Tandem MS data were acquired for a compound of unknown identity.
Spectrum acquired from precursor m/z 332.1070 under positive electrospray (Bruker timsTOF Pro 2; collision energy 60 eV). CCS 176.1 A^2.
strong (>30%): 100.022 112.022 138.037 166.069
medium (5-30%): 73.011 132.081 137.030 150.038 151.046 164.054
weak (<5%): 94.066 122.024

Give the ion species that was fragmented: [M+H]+. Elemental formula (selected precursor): C16H18N3O3S+. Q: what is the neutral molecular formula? C16H17N3O3S. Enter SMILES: Cc1csc(C2(NC(=O)c3cccc(C(=O)O)n3)CCCC2)n1.
